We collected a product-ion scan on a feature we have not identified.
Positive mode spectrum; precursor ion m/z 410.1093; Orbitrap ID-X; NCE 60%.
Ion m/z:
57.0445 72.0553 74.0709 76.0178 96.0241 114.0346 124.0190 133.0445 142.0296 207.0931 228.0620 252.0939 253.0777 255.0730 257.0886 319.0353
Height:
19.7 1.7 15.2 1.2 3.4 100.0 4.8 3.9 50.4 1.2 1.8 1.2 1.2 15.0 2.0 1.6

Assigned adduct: [M+H]+. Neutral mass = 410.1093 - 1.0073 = 409.1020 Da.
Accurate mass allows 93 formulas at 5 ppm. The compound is C17H17F2N5O3S (0.0 ppm, 11 rings plus double bonds).
Here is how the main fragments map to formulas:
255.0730 C15H9F2N2+, loss of C2H9N3O3S
133.0445 C9H6F+, loss of C8H12FN5O3S
124.0190 C6H3FNO+, loss of C11H15FN4O2S
96.0241 C5H3FN+, loss of C12H15FN4O3S
74.0709 C2H8N3+, loss of C15H10F2N2O3S
57.0445 C2H5N2+, loss of C15H13F2N3O3S
Fragment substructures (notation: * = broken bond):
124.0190 *C(=O)c1ccc(F)cn1
96.0241 *c1ccc(F)cn1
74.0709 *N=C(N)N(*)C
Class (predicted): Benzenoids > Benzene and substituted derivatives > Anilides
Record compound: Verubecestat [C17H17F2N5O3S] CN1C(N)=NC(C)(c2cc(NC(=O)c3ccc(F)cn3)ccc2F)CS1(=O)=O
